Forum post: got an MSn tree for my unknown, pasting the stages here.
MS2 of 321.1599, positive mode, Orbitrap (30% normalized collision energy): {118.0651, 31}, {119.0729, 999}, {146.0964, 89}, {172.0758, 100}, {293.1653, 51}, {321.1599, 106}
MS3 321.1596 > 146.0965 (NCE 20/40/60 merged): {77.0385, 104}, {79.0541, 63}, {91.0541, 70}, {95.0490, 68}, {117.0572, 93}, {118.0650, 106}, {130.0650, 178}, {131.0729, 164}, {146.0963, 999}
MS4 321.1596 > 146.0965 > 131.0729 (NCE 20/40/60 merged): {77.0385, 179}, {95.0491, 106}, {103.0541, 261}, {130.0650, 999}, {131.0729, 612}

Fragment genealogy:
C20H21N2O2+ -(C10H9NO2)-> C10H12N+ -(CH3)-> C9H9N+
Adduct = [M+H]+
Formula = C20H20N2O2
Smiles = CCc1ccccc1N1C(=O)CC(N2CCc3ccccc32)C1=O
Name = 3-(2,3-dihydro-1H-indol-1-yl)-1-(2-ethylphenyl)pyrrolidine-2,5-dione
